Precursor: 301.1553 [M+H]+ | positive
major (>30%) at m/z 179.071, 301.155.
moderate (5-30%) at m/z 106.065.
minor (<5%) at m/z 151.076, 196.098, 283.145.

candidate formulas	C12H23F3N2OS (-1.0 ppm), C17H20N2O3 (+2.1 ppm), C15H17FN6 (-6.2 ppm); 33 CHNOPSFCl formulas within 10 ppm
formula	C17H20N2O3
precursor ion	C17H21N2O3+
fragments	179.071 C10H11O3+; 106.065 C7H8N+
rdbe	9
smiles	COc1cc(C(=O)NCCc2ccccn2)cc(OC)c1C
name	3,5-dimethoxy-4-methyl-N-[2-(pyridin-2-yl)ethyl]benzamide
instrument	Bruker timsTOF Pro 2
collision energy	20 eV
ccs	177.4
